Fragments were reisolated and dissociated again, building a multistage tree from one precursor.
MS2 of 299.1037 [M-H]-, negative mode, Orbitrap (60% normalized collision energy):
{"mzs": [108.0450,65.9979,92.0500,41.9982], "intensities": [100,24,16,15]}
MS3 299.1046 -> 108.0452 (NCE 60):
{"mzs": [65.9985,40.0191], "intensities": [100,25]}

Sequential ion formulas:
C16H15N2O4- -(C10H9NO3)-> C6H6NO-
{"formula": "C16H16N2O4", "smiles": "O=C(O)CCc1ccc(NC(=O)c2cc(C3CC3)on2)cc1"}
